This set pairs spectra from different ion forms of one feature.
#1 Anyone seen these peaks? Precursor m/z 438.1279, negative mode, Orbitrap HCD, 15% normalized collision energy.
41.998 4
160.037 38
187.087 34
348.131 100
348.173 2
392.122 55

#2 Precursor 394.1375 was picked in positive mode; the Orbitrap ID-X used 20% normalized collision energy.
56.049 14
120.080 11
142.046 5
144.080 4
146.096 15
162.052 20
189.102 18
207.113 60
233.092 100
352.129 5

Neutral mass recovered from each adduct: 393.1297 from 438.1279 as [M+HCOO]-, 393.1302 from 394.1375 as [M+H]+.
{"formula": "C19H18F3N3O3", "fragments": "from the [M+HCOO]- precursor, 392.122 C19H17F3N3O3-; 348.131 C18H17F3N3O-; 41.998 CNO-", "smiles": "Cc1ccc(N2CC(CNC(=O)Nc3ccccc3C(F)(F)F)OC2=O)cc1"}
